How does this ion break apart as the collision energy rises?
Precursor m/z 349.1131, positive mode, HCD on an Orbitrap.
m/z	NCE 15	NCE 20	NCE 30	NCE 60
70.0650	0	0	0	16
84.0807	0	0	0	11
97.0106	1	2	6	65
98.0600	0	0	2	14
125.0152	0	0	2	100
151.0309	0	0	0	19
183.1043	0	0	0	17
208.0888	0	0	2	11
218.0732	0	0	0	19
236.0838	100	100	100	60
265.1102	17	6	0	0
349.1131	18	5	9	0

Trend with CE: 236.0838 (C13H15ClNO+) dominant early, 125.0152 (C7H6Cl+) dominant late.
ADDUCT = [M+H]+
FRAGMENTS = 265.1102 C14H18ClN2O+; 236.0838 C13H15ClNO+; 218.0732 C13H13ClN+; 208.0888 C12H15ClN+; 183.1043 C13H13N+; 151.0309 C9H8Cl+; 125.0152 C7H6Cl+; 98.0600 C5H8NO+
FORMULA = C18H21ClN2OS
SMILES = O=C(NCc1cccs1)N1CCCCC(c2ccc(Cl)cc2)C1
